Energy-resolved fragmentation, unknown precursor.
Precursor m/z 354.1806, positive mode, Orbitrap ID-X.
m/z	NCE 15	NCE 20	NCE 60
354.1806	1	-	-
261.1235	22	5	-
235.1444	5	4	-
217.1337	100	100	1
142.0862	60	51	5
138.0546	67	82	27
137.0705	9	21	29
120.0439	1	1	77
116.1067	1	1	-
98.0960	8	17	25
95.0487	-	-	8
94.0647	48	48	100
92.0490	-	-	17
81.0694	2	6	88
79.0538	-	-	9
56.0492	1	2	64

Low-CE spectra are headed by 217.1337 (C13H17N2O+); high-CE spectra are headed by 94.0647 (C6H8N+).
Adduct: [M+H]+
Fragments: 261.1235 C14H17N2O3+; 217.1337 C13H17N2O+; 142.0862 C7H12NO2+; 138.0546 C7H8NO2+; 137.0705 C7H9N2O+; 120.0439 C7H6NO+; 98.0960 C6H12N+; 94.0647 C6H8N+
Formula: C20H23N3O3
Smiles: c1ccccc1NC(=O)NC1CCCC(OC(=O)Nc2ccccc2)C1
